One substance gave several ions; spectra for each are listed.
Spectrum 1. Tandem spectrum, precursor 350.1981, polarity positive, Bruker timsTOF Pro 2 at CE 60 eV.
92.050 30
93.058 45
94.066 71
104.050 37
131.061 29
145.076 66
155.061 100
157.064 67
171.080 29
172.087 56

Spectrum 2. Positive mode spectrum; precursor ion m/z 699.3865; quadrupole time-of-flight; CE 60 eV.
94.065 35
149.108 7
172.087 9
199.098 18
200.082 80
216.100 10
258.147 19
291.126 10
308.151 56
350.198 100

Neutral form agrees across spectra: 349.1908 from 350.1981 as [M+H]+, 349.1896 from 699.3865 as [2M+H]+.
1. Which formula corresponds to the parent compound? C20H23N5O
2. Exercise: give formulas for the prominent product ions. from the [2M+H]+ precursor, 350.198 C20H24N5O+; 308.151 C17H18N5O+; 200.082 C11H10N3O+; 199.098 C11H11N4+; 94.065 C6H8N+
3. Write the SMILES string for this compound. CC(C)N(Cc1cccnc1)C(=O)c1cccc(Nc2cnn(C)c2)c1
